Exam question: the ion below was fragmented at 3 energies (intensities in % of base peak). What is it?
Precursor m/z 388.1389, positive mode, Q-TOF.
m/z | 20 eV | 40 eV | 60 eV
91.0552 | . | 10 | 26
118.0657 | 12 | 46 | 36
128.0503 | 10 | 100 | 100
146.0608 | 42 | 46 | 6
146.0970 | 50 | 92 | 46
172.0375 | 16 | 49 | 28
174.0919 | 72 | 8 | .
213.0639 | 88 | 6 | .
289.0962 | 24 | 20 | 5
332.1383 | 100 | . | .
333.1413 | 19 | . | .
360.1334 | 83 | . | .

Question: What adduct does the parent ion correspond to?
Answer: [M+H]+
Question: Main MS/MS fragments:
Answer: 174.0919 C11H12NO+, 146.0970 C10H12N+, 146.0608 C9H8NO+, 118.0657 C8H8N+
Question: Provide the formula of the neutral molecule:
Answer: C19H16F3N5O
Question: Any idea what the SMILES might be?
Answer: n1c(-c2cccc(C(F)(F)F)c2)nnn1C(C)C(=O)N1CCc2ccccc21
